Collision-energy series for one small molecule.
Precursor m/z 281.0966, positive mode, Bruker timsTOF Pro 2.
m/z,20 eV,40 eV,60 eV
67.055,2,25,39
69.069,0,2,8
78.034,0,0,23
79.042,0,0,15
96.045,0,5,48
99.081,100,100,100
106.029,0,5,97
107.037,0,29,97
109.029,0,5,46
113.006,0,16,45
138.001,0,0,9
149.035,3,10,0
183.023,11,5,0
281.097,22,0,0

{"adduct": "[M+H]+", "formula": "C13H16N2O3S", "smiles": "C1CCC(OC)C1Sc1nnc(-c2ccoc2C)o1", "name": "rac-2-{[(1R,2R)-2-methoxycyclopentyl]sulfanyl}-5-(2-methylfuran-3-yl)-1,3,4-oxadiazole"}
